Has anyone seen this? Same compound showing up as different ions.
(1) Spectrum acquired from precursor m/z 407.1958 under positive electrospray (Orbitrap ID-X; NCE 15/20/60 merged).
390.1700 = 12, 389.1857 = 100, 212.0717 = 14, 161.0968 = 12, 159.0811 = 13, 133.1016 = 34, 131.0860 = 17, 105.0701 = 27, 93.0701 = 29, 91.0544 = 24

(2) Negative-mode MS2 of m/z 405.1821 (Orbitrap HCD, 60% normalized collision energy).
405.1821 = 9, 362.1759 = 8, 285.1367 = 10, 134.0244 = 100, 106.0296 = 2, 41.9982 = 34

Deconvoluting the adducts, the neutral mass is 406.1885 from 407.1958 as [M+H]+; 406.1894 from 405.1821 as [M-H]-.
Formula: C24H26N2O4
Fragments: from the [M+H]+ precursor, 389.1857 C24H25N2O3+, 133.1016 C10H13+, 105.0701 C8H9+, 93.0701 C7H9+, 91.0544 C7H7+
Smiles: NC(=O)c1cccc(Oc2ccc(NC(=O)C34CC5CC(CC(O)(C5)C3)C4)cc2)c1
